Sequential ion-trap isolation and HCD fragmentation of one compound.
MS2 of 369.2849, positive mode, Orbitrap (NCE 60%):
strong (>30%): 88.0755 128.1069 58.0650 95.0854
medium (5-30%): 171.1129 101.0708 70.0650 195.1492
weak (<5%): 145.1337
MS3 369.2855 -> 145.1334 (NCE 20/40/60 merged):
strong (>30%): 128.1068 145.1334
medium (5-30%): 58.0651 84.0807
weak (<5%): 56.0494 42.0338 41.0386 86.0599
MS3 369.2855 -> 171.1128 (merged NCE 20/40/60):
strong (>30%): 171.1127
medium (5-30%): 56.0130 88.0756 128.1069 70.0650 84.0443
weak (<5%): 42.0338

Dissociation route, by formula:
C19H37N4O3+ -(C12H20N2O2)-> C7H17N2O+
C19H37N4O3+ -(C11H22N2O)-> C8H15N2O2+
{"adduct": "[M+H]+", "formula": "C19H36N4O3", "smiles": "CC(CNC(=O)NCC1(N2CCOCC2)CCCCC1)N1CCOCC1"}
